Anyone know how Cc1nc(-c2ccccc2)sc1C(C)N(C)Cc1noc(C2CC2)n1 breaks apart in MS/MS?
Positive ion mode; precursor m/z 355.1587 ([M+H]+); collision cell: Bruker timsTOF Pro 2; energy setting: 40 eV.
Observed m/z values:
70.0659=4|73.0114=2|99.0270=2|104.0501=3|112.0874=4|176.0534=100|180.1138=10|202.0691=22
CCS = 188.5
